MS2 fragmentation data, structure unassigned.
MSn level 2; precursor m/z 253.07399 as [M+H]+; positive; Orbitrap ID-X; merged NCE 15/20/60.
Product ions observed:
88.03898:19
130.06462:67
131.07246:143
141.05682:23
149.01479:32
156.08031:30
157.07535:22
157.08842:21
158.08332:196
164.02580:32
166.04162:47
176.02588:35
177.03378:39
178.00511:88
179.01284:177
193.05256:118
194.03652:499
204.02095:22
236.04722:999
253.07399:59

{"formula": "C12H13ClN2O2", "smiles": "COC(=O)C(N)Cc1c[nH]c2c(Cl)cccc12", "name": "methyl 2-amino-3-(7-chloro-1H-indol-3-yl)propanoate"}
